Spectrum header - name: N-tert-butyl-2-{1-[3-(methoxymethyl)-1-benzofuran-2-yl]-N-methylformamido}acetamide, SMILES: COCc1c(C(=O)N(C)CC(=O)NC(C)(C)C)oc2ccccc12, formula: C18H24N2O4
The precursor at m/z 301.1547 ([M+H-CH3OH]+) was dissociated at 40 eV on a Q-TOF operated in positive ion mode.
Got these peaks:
tall (>30%) at m/z 174.0559; 159.0450.
medium (5-30%) at m/z 214.0512; 200.0708; 188.0720; 172.0763; 160.0768; 157.0290; 146.0607; 131.0500; 103.0550.
short (<5%) at m/z 245.0933; 228.0660; 217.0987; 158.0364; 147.0442; 130.0417; 115.0547; 91.0547; 77.0389.
